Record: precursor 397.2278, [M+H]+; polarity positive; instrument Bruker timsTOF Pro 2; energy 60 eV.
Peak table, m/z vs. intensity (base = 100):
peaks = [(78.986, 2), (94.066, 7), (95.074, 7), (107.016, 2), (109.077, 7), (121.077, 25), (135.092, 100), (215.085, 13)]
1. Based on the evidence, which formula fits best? C19H32N4O3S
2. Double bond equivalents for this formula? 6
3. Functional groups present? lactam, tertiary amine, piperidine, pyrazole
4. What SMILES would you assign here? Cc1nn(CCS(C)(=O)=O)c(C)c1CN1CCCC(N2CCCCC2=O)C1
